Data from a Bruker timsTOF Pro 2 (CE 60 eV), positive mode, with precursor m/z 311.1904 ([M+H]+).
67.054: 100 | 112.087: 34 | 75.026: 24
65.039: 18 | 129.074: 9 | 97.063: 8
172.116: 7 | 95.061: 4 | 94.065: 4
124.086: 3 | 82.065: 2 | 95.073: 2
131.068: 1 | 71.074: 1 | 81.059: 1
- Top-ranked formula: C15H26N4OS
- Major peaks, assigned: 129.074 C7H13S+, 112.087 C5H10N3+, 75.026 C3H7S+, 67.054 C5H7+, 65.039 C5H5+
- functional_groups: amide, tertiary amine, thioether, pyrazole
- Structure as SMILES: CCSC1CCC(N(C)CC(=O)Nc2cc(C)nn2C)C1
